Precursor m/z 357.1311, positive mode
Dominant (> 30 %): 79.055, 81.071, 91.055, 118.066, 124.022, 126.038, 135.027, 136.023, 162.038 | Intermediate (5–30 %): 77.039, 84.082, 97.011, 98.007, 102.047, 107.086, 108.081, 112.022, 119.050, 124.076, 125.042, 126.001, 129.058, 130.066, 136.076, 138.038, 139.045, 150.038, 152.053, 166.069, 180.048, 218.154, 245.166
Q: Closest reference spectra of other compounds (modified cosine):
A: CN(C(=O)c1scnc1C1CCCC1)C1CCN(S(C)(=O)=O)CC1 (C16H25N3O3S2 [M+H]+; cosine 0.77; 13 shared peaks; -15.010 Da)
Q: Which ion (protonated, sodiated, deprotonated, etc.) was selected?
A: [M+H]+
Q: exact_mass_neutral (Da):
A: 356.1228
Q: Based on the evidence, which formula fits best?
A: C16H24N2O3S2
Q: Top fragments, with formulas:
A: 180.048 C9H10NOS+; 162.038 C9H8NS+; 136.023 C7H6NS+; 135.027 C8H7S+; 126.038 C6H8NS+; 124.022 C6H6NS+; 81.071 C6H9+; 79.055 C6H7+
Q: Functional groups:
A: amide; sulfone; piperidine; thiazole
Q: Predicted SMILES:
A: C1CCCC(CS(C)(=O)=O)N1C(=O)c1scnc1C1CCCC1
Q: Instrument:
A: Bruker timsTOF Pro 2
Q: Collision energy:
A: 60 eV
Q: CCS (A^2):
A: 179.2
